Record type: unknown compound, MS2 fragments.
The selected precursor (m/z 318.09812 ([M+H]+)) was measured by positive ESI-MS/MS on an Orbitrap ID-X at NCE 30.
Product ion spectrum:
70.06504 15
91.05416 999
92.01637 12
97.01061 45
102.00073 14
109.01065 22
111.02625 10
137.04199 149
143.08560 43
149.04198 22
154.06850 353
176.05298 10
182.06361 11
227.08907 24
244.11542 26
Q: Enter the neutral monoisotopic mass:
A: 317.0908
Q: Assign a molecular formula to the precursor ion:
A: C17H20NOS2+
Q: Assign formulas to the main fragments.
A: 154.06850 C8H12NS+, 137.04199 C8H9S+, 91.05416 C7H7+
Q: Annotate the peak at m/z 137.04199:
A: C8H9S+
Q: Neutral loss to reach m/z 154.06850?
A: C9H8OS
Q: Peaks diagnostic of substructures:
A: 91.05416 = benzyl/tropylium
Q: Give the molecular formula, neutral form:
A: C17H19NOS2
Q: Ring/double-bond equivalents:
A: 9
Q: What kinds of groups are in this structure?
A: amide, thioether, benzene ring, thiophene
Q: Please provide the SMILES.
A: O=C(CSCc1ccccc1)NCC1(c2ccsc2)CC1
